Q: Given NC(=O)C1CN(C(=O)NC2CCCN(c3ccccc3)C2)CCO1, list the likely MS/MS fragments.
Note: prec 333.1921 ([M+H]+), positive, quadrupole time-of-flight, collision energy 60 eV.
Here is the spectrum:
TALL (>30%): m/z 132.0813 [C9H10N+] 104.0499 [C7H6N+] 160.1127 [C11H14N+] 77.0393 [C6H5+] 158.0970 [C11H12N+] 118.0657 [C8H8N+] 130.0658 [C9H8N+] 86.0609 [C4H8NO+]
MEDIUM (5-30%): m/z 106.0657 [C7H8N+] 117.0579 [C8H7N+] 144.0814 [C10H10N+] 145.0886 [C10H11N+] 91.0546 [C7H7+]
SHORT (<5%): m/z 143.0736 [C10H9N+] 128.0627 [C10H8+] 79.0549 [C6H7+]
CCS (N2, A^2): 182.0
